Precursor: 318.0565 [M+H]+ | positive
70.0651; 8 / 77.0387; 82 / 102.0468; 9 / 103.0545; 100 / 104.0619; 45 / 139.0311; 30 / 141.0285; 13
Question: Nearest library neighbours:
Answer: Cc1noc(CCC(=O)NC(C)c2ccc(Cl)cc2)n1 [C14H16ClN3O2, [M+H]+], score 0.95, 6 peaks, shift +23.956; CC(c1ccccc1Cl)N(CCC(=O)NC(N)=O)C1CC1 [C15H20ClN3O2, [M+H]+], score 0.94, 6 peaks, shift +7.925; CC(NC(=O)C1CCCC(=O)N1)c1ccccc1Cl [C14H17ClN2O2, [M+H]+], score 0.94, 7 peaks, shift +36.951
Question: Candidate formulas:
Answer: C13H16ClNO4S (+1.2 ppm), C14H12ClN5S (-3.1 ppm), C11H13ClFN5OS (-6.7 ppm), C8H10F3N3O7 (+6.7 ppm); 73 CHNOPSFCl formulas within 10 ppm
Question: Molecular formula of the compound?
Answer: C13H16ClNO4S
Question: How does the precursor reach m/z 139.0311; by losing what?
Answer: C5H9NO4S
Question: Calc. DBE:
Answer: 6
Question: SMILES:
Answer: O=S(=O)(c1cc(C)c(Cl)cc1C)N1CCCC1C(=O)O
Question: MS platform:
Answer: Bruker timsTOF Pro 2
Question: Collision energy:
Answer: 60 eV
Question: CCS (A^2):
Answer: 164.5
